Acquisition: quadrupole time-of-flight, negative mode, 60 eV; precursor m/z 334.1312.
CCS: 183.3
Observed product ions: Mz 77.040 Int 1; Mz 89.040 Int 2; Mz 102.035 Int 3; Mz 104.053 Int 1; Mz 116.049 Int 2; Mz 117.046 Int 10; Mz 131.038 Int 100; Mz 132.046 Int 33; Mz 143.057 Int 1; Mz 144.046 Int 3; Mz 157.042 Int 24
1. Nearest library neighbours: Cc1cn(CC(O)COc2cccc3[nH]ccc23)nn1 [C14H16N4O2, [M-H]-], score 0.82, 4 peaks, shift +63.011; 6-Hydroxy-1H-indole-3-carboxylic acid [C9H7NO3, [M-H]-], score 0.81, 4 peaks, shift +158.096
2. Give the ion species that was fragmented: [M-H]-
3. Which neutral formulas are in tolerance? C18H17N5O2 (+0.8 ppm), C13H17F4N5O (+4.6 ppm), C15H23F2NO3S (+5.4 ppm), C9H24Cl2FN7O (-5.6 ppm), C18H22FNO2S (+8.8 ppm); 48 CHNOPSFCl formulas within 10 ppm
4. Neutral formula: C18H17N5O2
5. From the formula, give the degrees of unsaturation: 13
6. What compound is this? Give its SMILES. n1(CC(O)COc2cccc3[nH]ccc23)nnc(-c2ccccc2)n1
